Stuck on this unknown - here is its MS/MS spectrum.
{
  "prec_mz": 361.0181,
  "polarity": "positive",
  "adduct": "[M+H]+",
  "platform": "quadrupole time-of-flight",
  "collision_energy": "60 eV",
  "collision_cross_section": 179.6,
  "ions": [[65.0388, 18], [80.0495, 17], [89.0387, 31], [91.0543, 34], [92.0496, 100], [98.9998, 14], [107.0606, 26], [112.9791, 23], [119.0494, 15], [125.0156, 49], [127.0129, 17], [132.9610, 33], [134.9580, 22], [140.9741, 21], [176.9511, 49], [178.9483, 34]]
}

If [M+H]+ is correct, the neutral compound is 361.0181 - 1.0073 = 360.0108 Da.
formula_candidates=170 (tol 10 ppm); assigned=C14H14Cl2N2O3S; error=+1.7 ppm; rdbe=8
Annotated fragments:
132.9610 C5H3Cl2+, loss of C9H12N2O3S
125.0156 C7H6Cl+, loss of C7H9ClN2O3S; chlorobenzyl
119.0494 C8H7O+, loss of C6H8Cl2N2O2S
107.0606 C6H7N2+, loss of C8H8Cl2O3S
92.0496 C6H6N+, loss of C8H9Cl2NO3S
80.0495 C5H6N+, loss of C9H9Cl2NO3S
Each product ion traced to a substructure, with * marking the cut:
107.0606 *NCc1ccccn1
92.0496 *Cc1ccccn1
80.0495 *c1ccccn1
It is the C14H14Cl2N2O3S compound drawn as CCOc1c(S(=O)(=O)NCc2ccccn2)ccc(Cl)c1Cl.
